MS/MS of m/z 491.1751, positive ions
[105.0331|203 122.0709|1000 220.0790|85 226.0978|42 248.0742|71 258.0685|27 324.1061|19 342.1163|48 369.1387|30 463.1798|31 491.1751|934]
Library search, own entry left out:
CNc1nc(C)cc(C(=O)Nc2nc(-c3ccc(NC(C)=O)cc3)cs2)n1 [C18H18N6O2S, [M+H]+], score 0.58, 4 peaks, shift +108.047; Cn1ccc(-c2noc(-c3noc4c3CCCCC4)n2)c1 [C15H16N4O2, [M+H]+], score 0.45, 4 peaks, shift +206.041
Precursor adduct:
[M+H]+
Molecular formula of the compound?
C26H26N4O4S
Identify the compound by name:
Bentiamine
In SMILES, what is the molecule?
CC(=C(CCOC(=O)c1ccccc1)SC(=O)c1ccccc1)N(C=O)Cc1cnc(C)nc1N
Instrument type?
Orbitrap ID-X
Which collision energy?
20% (normalized)
